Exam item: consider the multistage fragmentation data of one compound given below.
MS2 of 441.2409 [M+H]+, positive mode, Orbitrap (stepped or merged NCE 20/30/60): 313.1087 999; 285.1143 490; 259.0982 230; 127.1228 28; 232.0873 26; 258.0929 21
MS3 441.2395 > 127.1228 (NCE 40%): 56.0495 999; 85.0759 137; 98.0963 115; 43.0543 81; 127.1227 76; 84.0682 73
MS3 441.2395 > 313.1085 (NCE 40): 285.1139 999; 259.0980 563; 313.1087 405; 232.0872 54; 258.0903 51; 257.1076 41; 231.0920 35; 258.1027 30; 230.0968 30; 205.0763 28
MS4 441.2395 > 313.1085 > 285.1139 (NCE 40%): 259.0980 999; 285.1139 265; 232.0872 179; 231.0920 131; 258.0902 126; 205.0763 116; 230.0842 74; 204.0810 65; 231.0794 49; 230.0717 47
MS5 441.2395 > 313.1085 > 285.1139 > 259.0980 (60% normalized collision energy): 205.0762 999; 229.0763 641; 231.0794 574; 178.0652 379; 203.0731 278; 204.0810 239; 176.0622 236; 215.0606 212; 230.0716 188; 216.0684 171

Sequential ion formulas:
C26H29N6O+ -(C19H14N4O)-> C7H15N2+
C26H29N6O+ -(C7H16N2)-> C19H13N4O+ -(CO)-> C18H13N4+ -(C2H2)-> C16H11N4+
{"formula": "C26H28N6O", "class": "Benzopyrazoles / Indazoles", "name": "nemiralisib", "smiles": "C1CN(Cc2cnc(-c3cc(-c4cccc5[nH]ccc45)cc4[nH]ncc34)o2)CCN1C(C)C"}
